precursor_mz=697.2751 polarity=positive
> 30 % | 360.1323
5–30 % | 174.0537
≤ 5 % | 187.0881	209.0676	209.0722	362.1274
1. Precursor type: [2M+Na]+
2. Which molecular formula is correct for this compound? C19H19N3O3
3. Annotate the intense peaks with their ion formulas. 360.1323 C19H19N3NaO3+; 187.0881 C11H11N2O+; 174.0537 C8H9NNaO2+
4. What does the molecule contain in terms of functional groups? amide, benzene ring, indole
5. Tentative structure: CC(=O)Nc1cccc(OCCNC(=O)c2ccc3cc[nH]c3c2)c1
6. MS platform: Bruker timsTOF Pro 2
7. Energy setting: 60 eV
8. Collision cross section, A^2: 250.6
